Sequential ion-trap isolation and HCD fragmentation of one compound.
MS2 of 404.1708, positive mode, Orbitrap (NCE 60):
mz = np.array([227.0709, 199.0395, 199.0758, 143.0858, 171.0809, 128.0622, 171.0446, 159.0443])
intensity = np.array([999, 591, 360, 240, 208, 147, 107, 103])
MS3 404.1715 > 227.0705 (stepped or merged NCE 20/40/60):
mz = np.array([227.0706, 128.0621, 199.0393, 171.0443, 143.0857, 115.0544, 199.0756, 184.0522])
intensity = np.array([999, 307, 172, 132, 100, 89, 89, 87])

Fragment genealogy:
C21H26NO7+ -(C7H15NO4)-> C14H11O3+
ADDUCT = [M+NH4]+
FORMULA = C21H22O7
CLASS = Coumarins and derivatives / Pyranocoumarins
SMILES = O=C(OC1C(OC(C)=O)c2c(ccc3ccc(=O)oc23)OC1(C)C)C(C)=CC
NAME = DL-Praeruptorin A
MAIN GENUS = Peucedanum
